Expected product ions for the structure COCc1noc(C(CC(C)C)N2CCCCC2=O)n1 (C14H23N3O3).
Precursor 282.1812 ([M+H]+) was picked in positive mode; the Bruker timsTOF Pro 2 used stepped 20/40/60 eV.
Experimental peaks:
+++ over 30%	168.139
++ 5 to 30%	84.081, 98.097, 100.076, 112.076, 126.092, 282.182
+ up to 5%	140.144
